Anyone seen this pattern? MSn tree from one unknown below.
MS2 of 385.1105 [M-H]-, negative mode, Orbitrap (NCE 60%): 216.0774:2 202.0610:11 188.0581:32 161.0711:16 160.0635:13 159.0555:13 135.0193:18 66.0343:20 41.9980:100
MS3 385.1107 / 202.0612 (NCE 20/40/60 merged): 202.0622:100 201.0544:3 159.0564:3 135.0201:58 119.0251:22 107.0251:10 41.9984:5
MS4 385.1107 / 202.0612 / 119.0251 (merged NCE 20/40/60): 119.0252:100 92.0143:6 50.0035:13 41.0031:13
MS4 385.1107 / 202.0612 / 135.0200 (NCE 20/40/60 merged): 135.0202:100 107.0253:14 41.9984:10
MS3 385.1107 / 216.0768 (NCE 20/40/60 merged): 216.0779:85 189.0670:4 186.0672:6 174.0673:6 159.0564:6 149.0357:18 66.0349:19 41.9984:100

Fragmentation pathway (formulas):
C19H15F2N4O3-, minus C9H7F2NO gives C10H8N3O2-, minus C4H5NO gives C6H3N2O-
C19H15F2N4O3-, minus C8H5F2NO gives C11H10N3O2-
Formula: C19H16F2N4O3
Smiles: O=C(Cn1cc(-c2nc(C3CC3)no2)ccc1=O)NCc1ccc(F)cc1F
